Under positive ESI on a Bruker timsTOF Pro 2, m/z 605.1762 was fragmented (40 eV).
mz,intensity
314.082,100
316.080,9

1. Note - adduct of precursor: [2M+Na]+
2. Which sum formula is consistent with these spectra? C15H17NO3S
